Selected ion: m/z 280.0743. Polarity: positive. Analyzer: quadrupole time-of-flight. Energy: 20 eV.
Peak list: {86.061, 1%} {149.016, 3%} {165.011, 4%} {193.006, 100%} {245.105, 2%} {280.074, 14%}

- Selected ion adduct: [M+H]+
- Neutral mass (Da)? 279.0662
- Formula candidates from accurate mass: C7H14ClN7OS (+0.4 ppm), C14H14ClNO3 (+2.9 ppm), C12H11ClFN5 (-6.0 ppm), C7H11ClFN7O2 (+8.4 ppm); 39 CHNOPSFCl formulas within 10 ppm
- Provide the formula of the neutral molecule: C14H14ClNO3
- Which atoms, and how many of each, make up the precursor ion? C14H15ClNO3+
- Assigned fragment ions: 193.006 C10H6ClO2+; 165.011 C9H6ClO+
- Resolved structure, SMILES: O=C(C1=Cc2cc(Cl)ccc2OC1)N1CCOCC1
